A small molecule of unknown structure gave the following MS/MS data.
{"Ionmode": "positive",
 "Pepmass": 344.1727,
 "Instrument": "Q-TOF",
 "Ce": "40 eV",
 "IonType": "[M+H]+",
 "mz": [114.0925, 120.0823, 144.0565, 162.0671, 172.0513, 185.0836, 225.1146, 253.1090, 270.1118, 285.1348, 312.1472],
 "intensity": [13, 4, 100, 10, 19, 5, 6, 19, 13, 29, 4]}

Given [M+H]+, one obtains M = 344.1727 - 1.0073 = 343.1654 Da.
Note: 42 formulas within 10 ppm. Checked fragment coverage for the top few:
C14H22FN5O4 -0.5 ppm, 100%
C10H27ClN7O2P +0.5 ppm, 90%
C15H26N3O4P -2.0 ppm, 92%
C17H21N5O3 +2.9 ppm, 100%
C11H22N9O2P +5.9 ppm, 92%
Rather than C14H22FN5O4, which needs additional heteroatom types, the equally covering C17H21N5O3 is selected (+2.9 ppm, RDBE 10).
Explained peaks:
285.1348 C15H17N4O2+, loss of C2H5NO
253.1090 C14H13N4O+, loss of C3H9NO2
225.1146 C13H13N4+, loss of C4H9NO3
185.0836 C10H9N4+, loss of C7H13NO3
172.0513 C9H6N3O+, loss of C8H16N2O2
144.0565 C8H6N3+, loss of C9H16N2O3
114.0925 C6H12NO+, loss of C11H10N4O2
Product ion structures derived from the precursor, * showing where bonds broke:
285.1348 *C1(COC)CCCN1C(=O)c1cc(-n2cccn2)ccn1
253.1090 *CC1(*)CCCN1C(=O)c1cc(-n2cccn2)ccn1
172.0513 *C(=O)c1cc(-n2cccn2)ccn1
144.0565 *c1cc(-n2cccn2)ccn1
Formula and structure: C17H21N5O3; CNC(=O)C1(COC)CCCN1C(=O)c1cc(-n2cccn2)ccn1
